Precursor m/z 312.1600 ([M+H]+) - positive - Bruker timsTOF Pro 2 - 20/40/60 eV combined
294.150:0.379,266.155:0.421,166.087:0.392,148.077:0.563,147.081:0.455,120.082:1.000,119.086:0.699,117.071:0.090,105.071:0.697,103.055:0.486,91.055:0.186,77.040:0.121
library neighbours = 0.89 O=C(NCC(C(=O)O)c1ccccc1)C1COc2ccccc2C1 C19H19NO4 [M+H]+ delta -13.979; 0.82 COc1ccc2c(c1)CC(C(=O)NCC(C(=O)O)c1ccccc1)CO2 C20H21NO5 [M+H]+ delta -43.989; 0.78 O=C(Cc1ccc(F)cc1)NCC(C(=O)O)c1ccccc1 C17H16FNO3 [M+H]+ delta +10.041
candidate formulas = C12H27ClN3O2P (-0.7 ppm), C19H21NO3 (+1.9 ppm), C9H19F2N7O3 (+3.1 ppm); 29 CHNOPSFCl formulas within 10 ppm
formula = C19H21NO3
fragments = 120.082 C8H10N+; 119.086 C9H11+; 105.071 C8H9+
smiles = Cc1ccccc1CCC(=O)NCC(C(=O)O)c1ccccc1
name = 3-[3-(2-methylphenyl)propanamido]-2-phenylpropanoic acid
